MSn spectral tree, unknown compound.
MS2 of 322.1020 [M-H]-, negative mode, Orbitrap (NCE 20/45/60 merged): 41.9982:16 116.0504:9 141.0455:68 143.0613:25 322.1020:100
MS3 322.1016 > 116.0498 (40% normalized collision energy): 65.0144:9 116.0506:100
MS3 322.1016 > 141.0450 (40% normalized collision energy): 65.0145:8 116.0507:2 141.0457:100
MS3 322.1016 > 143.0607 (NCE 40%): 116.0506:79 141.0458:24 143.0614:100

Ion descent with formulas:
C18H16N3OS- -(C10H10N2OS)-> C8H6N-
C18H16N3OS- -(C9H11NOS)-> C9H5N2-
C18H16N3OS- -(C9H9NOS)-> C9H7N2-
Formula	C18H17N3OS
Smiles	O=C(NN=Cc1c[nH]c2ccccc12)c1csc2c1CCCC2
